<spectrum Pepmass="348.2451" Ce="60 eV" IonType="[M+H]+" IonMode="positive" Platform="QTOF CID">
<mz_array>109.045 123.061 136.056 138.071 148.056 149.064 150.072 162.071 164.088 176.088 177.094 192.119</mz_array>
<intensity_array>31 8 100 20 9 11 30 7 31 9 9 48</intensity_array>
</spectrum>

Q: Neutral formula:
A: C20H30FN3O
Q: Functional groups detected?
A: amide; secondary amine; aniline nitrogen; benzene ring; piperidine; aryl fluoride
Q: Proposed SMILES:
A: CC(=O)NC1CCC(NC2CCCN(c3cc(C)ccc3F)C2)CC1
Q: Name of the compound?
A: N-(4-{[1-(2-fluoro-5-methylphenyl)piperidin-3-yl]amino}cyclohexyl)acetamide
